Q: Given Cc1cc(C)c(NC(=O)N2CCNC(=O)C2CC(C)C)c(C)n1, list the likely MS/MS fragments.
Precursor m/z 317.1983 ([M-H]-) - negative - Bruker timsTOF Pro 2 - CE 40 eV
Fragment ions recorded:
strong (>30%): 126.0908 161.0726 [C9H9N2O-]
medium (5-30%): 146.0467 155.1193 [C8H15N2O-]
weak (<5%): 135.0948 [C8H11N2-] 162.0685 [C8H8N3O-]
CCS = 204.8
